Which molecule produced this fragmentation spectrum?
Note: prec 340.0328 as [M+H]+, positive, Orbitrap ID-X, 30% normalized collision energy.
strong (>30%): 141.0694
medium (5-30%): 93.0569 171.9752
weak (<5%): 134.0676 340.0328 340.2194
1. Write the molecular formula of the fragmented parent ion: C18H15BrNO+
2. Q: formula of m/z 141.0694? C11H9+
3. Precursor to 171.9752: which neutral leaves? C12H8O
4. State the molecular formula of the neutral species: C18H14BrNO
5. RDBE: 12
6. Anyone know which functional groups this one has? amide; benzene ring; aryl bromide
7. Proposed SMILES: O=C(Cc1ccc2ccccc2c1)Nc1cccc(Br)c1
